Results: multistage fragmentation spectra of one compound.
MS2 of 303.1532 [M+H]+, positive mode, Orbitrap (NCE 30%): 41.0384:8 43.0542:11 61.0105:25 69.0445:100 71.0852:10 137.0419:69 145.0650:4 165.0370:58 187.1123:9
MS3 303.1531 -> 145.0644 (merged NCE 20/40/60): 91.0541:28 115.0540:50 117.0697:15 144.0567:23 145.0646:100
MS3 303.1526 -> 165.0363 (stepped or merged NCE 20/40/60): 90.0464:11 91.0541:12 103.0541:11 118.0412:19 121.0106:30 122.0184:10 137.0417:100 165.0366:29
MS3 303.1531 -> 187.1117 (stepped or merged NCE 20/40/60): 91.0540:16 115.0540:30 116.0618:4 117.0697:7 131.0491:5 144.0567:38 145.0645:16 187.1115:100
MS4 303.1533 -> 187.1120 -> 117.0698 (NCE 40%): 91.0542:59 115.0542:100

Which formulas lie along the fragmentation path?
C17H23N2OS+ -(C7H14N2S)-> C10H9O+
C17H23N2OS+ -(C8H14N2)-> C9H9OS+
C17H23N2OS+ -(C4H8N2S)-> C13H15O+ -(C4H6O)-> C9H9+
{"formula": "C17H22N2OS", "class": "Phenol ethers", "name": "Neticonazole", "smiles": "CCCCCOc1ccccc1C(=CSC)n1ccnc1"}
